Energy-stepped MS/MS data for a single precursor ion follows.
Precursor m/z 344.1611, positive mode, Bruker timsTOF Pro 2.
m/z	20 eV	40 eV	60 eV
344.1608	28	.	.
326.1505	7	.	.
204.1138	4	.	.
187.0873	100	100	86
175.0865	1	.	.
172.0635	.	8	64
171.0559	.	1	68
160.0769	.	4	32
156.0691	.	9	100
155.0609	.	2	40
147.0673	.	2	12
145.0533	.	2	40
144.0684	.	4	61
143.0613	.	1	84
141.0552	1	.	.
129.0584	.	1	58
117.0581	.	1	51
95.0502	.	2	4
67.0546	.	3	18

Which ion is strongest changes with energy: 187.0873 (C11H11N2O+) at the low end, 156.0691 (C10H8N2+) at the high end.
1. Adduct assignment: [M+H]+
2. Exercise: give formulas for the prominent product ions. 187.0873 C11H11N2O+; 172.0635 C10H8N2O+; 171.0559 C10H7N2O+; 156.0691 C10H8N2+; 155.0609 C10H7N2+; 144.0684 C9H8N2+; 143.0613 C9H7N2+; 67.0546 C5H7+
3. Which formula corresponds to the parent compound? C18H21N3O4
4. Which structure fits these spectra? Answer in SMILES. COc1ccc(-n2ccc(CNC(=O)C3CCC(C(=O)O)C3)n2)cc1
5. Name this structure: rac-(1R,3S)-3-({[1-(4-methoxyphenyl)-1H-pyrazol-3-yl]methyl}carbamoyl)cyclopentane-1-carboxylic acid
